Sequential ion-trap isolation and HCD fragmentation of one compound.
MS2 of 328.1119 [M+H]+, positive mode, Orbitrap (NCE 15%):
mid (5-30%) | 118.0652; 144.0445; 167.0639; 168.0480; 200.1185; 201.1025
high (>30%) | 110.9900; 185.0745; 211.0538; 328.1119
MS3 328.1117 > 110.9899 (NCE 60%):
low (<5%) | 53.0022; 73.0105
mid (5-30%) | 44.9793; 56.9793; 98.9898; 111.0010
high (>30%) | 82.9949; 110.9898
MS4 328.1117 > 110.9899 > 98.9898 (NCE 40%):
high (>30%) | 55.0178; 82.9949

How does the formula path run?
C17H18N3O2S+ -(C12H15N3O)-> C5H3OS+ -(C)-> C4H3OS+
FORMULA: C17H17N3O2S
SMILES: O=C(NCCCNC(=O)c1cccs1)c1cc2ccccc2[nH]1
